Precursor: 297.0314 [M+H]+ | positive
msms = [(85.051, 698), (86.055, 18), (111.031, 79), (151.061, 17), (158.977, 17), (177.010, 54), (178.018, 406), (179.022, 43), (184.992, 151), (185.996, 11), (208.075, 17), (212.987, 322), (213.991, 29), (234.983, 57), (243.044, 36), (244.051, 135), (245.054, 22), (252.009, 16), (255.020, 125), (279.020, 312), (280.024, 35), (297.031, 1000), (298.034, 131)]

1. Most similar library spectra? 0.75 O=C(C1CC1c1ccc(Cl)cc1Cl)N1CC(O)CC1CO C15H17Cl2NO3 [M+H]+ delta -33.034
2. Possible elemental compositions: C9H10ClF5O3 (+0.9 ppm), C12H10Cl2N4O (+3.2 ppm), C10H5F5N2O3 (+7.1 ppm), C9H14FN2O2PS2 (+7.7 ppm); 73 CHNOPSFCl formulas within 10 ppm
3. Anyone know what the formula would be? C12H10Cl2N4O
4. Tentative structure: O=C(Nc1nnc[nH]1)C1CC1c1ccc(Cl)c(Cl)c1
5. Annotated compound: 2-(3,4-dichlorophenyl)-N-(4H-1,2,4-triazol-3-yl)cyclopropane-1-carboxamide
6. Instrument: Bruker timsTOF Pro 2
7. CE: 20 eV
8. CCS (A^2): 177.7
